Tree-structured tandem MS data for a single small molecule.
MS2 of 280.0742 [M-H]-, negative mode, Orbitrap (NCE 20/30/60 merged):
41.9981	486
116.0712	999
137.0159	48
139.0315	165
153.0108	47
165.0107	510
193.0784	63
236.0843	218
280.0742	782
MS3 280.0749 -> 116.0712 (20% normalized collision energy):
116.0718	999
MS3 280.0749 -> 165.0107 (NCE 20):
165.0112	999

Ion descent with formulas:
C14H15ClNO3- -(C9H5ClO)-> C5H10NO2-
C14H15ClNO3- -(C5H9NO2)-> C9H6ClO-
Which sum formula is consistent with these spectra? C14H16ClNO3. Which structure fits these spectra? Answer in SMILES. CC(C)C(NC(=O)C1Cc2ccc(Cl)cc21)C(=O)O.
